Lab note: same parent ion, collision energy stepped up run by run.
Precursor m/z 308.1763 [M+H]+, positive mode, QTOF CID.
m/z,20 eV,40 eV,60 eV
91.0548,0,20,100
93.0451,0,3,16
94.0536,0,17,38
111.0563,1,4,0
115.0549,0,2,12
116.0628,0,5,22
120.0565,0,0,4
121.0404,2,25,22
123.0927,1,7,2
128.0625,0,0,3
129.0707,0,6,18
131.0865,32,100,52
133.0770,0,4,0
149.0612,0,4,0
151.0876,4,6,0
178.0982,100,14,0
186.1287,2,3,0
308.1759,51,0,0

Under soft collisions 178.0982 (C9H12N3O+) leads; under hard collisions 91.0548 (C7H7+) leads.
{"fragments": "178.0982 C9H12N3O+; 131.0865 C10H11+; 129.0707 C10H9+; 121.0404 C6H5N2O+; 116.0628 C9H8+; 115.0549 C9H7+; 94.0536 C5H6N2+; 93.0451 C5H5N2+", "formula": "C19H21N3O", "smiles": "O=C(Cc1cncnc1)N(C1CC1)C1CCCc2ccccc21"}
